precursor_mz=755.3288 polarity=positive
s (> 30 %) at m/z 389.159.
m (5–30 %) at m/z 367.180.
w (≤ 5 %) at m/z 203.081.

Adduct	[2M+Na]+
Neutral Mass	366.1692
Formula	C20H22N4O3
Fragments	389.159 C20H22N4NaO3+
Groups	amide, benzene ring, imidazole
Smiles	CCNC(=O)c1cccc(NC(=O)Cn2c(=O)n(CC)c3ccccc32)c1
Name	N-ethyl-3-[2-(3-ethyl-2-oxo-2,3-dihydro-1H-1,3-benzodiazol-1-yl)acetamido]benzamide
Instrument	Bruker timsTOF Pro 2
Collision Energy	40 eV
Ccs	271.9
